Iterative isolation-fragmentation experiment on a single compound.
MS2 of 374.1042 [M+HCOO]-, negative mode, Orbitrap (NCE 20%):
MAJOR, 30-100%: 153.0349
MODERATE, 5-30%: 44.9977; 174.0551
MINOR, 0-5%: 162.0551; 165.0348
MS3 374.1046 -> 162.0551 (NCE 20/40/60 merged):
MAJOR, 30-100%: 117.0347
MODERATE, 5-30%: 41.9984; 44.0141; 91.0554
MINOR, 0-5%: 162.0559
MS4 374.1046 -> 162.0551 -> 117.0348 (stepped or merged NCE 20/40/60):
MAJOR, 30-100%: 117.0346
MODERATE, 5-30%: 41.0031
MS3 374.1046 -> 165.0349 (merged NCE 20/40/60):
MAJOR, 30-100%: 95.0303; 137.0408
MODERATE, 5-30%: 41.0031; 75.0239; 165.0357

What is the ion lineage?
C19H17FNO6- -(C10H9FO4)-> C9H8NO2- -(CH3NO)-> C8H5O-
Formula:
C18H16FNO4
Resolved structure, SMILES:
O=C(Cc1ccccc1)NCC(=O)OCC(=O)c1ccc(F)cc1
